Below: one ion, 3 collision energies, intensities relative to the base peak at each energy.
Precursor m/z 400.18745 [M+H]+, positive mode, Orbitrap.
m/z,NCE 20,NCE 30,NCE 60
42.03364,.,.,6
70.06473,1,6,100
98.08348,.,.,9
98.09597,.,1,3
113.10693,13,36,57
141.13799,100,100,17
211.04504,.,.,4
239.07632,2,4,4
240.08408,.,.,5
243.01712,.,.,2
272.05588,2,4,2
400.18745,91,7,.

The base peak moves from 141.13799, C8H17N2+, at the lowest energy to 70.06473, C4H8N+, at the highest.
1. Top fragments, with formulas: 141.13799 C8H17N2+; 113.10693 C6H13N2+; 70.06473 C4H8N+
2. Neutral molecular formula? C22H29N3S2
3. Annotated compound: thiethylperazine
4. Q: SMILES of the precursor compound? CCSc1ccc2c(c1)N(CCCN1CCN(C)CC1)c1ccccc1S2
